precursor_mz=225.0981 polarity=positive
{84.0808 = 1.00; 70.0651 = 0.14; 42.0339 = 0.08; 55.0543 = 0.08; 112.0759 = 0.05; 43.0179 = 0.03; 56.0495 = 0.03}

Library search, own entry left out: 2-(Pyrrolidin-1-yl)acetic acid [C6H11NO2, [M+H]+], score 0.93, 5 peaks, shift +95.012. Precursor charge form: [M+H]+. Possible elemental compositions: C7H14F2N4S (+0.4 ppm), C9H12N4O3 (-0.5 ppm), C9H20O2S2 (+1.6 ppm). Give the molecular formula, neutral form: C9H12N4O3. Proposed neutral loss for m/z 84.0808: C4H3N3O3. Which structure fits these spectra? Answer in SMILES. O=C(O)c1cn(CC(=O)N2CCCC2)nn1. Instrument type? Orbitrap ID-X. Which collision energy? NCE 60%.
